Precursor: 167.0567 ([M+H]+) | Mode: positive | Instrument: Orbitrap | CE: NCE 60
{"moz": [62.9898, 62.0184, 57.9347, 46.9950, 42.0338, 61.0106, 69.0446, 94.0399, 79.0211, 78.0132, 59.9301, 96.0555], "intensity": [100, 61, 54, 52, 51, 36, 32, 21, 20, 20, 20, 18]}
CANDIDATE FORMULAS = C6H6N4O2 (+2.1 ppm), C6H14OS2 (+4.9 ppm)
FORMULA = C6H6N4O2
SMILES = Cn1c(=O)[nH]c(=O)c2[nH]cnc21
NAME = 3-Methylxanthine
